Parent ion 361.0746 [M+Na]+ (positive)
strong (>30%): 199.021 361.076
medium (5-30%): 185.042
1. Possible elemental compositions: C16H19ClN2O2S (-0.6 ppm), C12H18O11 (+1.4 ppm), C12H17F2N2O5P (+3.1 ppm); 51 CHNOPSFCl formulas within 5 ppm
2. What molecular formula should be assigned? C12H18O11
3. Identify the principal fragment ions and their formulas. 199.021 C6H8NaO6+, 185.042 C6H10NaO5+
4. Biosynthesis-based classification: Carbohydrates > Saccharides
5. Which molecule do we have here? ascorbyl glucoside
6. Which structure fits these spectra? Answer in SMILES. O=C1OC(C(O)CO)C(O)=C1OC1OC(CO)C(O)C(O)C1O
7. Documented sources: Lycium barbarum
8. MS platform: Orbitrap ID-X
9. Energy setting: NCE 20
